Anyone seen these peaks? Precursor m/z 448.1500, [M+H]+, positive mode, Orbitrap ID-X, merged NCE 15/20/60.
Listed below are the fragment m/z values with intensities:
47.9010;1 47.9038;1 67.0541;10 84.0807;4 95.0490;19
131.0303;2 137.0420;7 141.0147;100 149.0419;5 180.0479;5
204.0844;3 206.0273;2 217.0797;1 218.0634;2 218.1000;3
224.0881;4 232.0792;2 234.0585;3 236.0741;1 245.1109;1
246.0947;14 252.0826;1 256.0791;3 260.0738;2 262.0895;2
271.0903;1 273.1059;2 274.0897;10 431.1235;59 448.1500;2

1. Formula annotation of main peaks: 431.1235 C22H21F2N2O3S+, 274.0897 C15H16NO2S+, 246.0947 C14H16NOS+, 141.0147 C7H3F2O+, 95.0490 C6H7O+
2. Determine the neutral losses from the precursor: H3N (ammonia) to 431.1235
3. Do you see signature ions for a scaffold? 84.0807 = tetrahydropyridinium (piperidine type)
4. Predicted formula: C22H23F2N3O3S
5. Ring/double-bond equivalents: 12
6. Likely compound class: Benzene and substituted derivatives / Benzoyl derivatives
7. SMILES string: NC(=O)c1c(NC(=O)C2CCCN(C(=O)c3cc(F)cc(F)c3)C2)sc2c1CCCC2
